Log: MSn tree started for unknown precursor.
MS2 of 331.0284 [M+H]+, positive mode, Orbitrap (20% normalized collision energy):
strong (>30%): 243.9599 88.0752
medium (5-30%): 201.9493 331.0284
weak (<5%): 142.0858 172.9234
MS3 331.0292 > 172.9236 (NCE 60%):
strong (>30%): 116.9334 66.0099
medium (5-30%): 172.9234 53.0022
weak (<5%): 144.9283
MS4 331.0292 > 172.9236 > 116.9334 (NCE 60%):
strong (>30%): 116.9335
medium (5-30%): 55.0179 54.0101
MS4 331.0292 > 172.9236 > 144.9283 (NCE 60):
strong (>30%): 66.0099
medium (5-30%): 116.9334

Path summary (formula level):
C12H16BrN2O4+ -(C7H14N2O2)-> C5H2BrO2+ -(C2O2)-> C3H2Br+
C12H16BrN2O4+ -(C7H14N2O2)-> C5H2BrO2+ -(CO)-> C4H2BrO+
- Molecular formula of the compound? C12H15BrN2O4
- Write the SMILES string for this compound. O=C(NCCC(=O)N1CCOCC1)c1ccc(Br)o1
